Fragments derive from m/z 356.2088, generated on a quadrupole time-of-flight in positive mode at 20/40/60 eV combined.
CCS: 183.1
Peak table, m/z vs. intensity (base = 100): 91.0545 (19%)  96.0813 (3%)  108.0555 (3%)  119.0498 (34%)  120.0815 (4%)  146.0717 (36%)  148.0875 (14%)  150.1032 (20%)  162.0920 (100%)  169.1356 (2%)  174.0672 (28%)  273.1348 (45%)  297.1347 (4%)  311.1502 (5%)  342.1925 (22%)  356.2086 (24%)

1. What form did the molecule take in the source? [M+H]+
2. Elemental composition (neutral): C19H25N5O2
3. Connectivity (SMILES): CN(C)Cc1ccccc1C(=O)NC1CCCN(c2ccn(C)n2)C1=O
4. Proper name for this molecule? 2-[(dimethylamino)methyl]-N-[1-(1-methyl-1H-pyrazol-3-yl)-2-oxopiperidin-3-yl]benzamide
